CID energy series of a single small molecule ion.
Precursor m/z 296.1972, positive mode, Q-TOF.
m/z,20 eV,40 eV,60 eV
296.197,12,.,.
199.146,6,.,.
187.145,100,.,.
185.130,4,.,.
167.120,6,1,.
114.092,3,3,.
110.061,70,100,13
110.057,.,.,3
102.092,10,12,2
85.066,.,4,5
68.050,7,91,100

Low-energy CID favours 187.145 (C9H19N2O2+), whereas high-energy CID favours 68.050 (C4H6N+).
Ionization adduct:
[M+H]+
For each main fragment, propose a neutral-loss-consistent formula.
187.145 C9H19N2O2+; 110.061 C6H8NO+; 102.092 C5H12NO+; 68.050 C4H6N+
Which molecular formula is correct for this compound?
C15H25N3O3
Give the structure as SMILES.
Cc1noc(C)c1CN(C)C(C)C(=O)NCC1CCCO1
